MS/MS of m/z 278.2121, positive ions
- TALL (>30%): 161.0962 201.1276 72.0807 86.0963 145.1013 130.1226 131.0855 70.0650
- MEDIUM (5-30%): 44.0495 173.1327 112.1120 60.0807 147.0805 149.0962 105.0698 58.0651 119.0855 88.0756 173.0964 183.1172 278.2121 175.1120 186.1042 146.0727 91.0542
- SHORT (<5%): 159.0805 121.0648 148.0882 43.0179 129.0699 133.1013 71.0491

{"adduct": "[M+H]+", "formula": "C17H27NO2", "smiles": "Cc1ccc(OCC(O)C(C)NC(C)C)c2c1CCC2", "name": "Zenidolol", "instrument": "Orbitrap ID-X", "collision_energy": "NCE 45"}
